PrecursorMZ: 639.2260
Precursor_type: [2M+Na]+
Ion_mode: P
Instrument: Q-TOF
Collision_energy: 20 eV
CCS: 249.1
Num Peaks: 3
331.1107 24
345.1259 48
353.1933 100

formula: C15H20N2O3S
rdbe: 7
